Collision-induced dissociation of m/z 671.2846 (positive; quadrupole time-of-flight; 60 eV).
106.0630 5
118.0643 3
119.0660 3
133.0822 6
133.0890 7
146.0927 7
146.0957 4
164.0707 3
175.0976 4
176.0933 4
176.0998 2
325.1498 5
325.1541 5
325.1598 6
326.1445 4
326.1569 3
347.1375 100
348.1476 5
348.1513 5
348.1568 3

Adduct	[2M+Na]+
Formula	C19H20N2O3
Precursor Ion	C38H40N4NaO6+
Smiles	CC(=O)Nc1ccc(OCC(=O)N2c3ccccc3CC2C)cc1
